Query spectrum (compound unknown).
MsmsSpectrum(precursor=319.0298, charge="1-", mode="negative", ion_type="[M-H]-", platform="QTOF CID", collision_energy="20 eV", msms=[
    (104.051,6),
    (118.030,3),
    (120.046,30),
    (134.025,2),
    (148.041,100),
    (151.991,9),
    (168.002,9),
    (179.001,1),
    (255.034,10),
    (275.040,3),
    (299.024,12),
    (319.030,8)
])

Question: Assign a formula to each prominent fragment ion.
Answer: 299.024 C15H8ClN2O3-, 168.002 C8H4ClFN-, 151.991 C7H3ClNO-, 148.041 C8H6NO2-, 120.046 C7H6NO-, 104.051 C7H6N-
Question: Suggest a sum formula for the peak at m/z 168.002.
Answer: C8H4ClFN-
Question: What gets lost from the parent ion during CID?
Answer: FH (hydrogen fluoride) to 299.024
Question: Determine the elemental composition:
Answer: C15H10ClFN2O3
Question: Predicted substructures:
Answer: amide; benzene ring; aryl fluoride; aryl chloride
Question: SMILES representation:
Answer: O=C(Cn1c(=O)oc2ccccc21)Nc1ccc(Cl)cc1F
